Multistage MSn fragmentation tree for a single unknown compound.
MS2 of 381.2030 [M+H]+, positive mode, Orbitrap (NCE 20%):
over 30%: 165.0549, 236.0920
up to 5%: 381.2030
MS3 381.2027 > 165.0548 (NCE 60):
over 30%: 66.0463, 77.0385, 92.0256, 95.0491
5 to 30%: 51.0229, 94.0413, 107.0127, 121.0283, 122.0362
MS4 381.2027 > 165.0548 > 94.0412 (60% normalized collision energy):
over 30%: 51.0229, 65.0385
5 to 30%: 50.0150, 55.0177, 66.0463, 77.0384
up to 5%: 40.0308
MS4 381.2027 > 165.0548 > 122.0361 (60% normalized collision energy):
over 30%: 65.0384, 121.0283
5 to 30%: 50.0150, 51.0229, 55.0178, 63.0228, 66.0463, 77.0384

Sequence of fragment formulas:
C19H29N2O6+ -(C10H20N2O3)-> C9H9O3+ -(C3H3O2)-> C6H6O+
C19H29N2O6+ -(C10H20N2O3)-> C9H9O3+ -(C2H3O)-> C7H6O2+
Which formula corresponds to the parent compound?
C19H28N2O6
Structure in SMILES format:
COC(=O)C(CC(C)C)NC(=O)CCNC(=O)c1ccc(OC)c(OC)c1
